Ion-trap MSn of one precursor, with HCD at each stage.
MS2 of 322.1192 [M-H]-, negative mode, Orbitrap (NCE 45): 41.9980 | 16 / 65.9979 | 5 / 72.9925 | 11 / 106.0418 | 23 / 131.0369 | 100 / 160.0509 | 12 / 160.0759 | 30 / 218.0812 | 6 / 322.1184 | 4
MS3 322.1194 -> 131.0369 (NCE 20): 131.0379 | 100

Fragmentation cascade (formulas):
C18H16N3O3- -(C10H11N2O2)-> C8H5NO-
FORMULA: C18H17N3O3
SMILES: CCOc1ccc(CC(=O)Nc2cc(-c3cccnc3)no2)cc1
NAME: 2-(4-ETHOXYPHENYL)-N-[3-(PYRIDIN-3-YL)-1,2-OXAZOL-5-YL]ACETAMIDE
